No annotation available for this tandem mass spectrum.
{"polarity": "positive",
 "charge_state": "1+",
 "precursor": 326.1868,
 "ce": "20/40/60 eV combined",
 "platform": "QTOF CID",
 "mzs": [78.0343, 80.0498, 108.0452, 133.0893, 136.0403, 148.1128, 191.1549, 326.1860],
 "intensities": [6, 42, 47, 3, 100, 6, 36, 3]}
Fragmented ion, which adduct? [M+H]+
Determine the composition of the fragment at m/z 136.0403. C7H6NO2+
Composition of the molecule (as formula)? C19H23N3O2
2D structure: Cc1cccc(N2CCN(C(=O)Cn3ccccc3=O)CC2)c1C
Compound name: 1-{2-[4-(2,3-dimethylphenyl)piperazin-1-yl]-2-oxoethyl}-1,2-dihydropyridin-2-one
